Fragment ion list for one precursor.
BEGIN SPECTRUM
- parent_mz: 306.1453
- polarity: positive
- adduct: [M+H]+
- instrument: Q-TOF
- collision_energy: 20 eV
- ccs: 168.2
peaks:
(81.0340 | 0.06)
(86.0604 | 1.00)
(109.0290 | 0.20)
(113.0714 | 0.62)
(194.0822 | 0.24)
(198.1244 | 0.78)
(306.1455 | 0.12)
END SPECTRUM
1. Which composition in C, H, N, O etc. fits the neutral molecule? C15H19N3O4
2. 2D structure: CC(C)c1nnc(C2COCCN2C(=O)Cc2ccoc2)o1
